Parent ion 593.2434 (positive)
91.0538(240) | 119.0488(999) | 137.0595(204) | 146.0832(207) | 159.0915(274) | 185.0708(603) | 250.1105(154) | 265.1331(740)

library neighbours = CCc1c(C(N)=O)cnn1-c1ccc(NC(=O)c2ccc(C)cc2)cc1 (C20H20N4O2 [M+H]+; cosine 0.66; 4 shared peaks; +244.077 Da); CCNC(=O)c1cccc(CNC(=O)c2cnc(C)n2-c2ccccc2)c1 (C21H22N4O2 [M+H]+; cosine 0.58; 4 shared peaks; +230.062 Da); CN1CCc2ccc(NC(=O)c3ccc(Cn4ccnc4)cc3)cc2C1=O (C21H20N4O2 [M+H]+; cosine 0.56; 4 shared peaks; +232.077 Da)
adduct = [M+NH4]+
neutral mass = 575.2090
formula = C31H33N3O6S
precursor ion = C31H37N4O6S+
diagnostic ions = 91.0538 = benzyl/tropylium
class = Benzene and substituted derivatives / Benzenesulfonamides
name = zafirlukast
smiles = COc1cc(C(=O)NS(=O)(=O)c2ccccc2C)ccc1Cc1cn(C)c2ccc(NC(=O)OC3CCCC3)cc12
instrument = Orbitrap ID-X
collision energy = 60% (normalized)
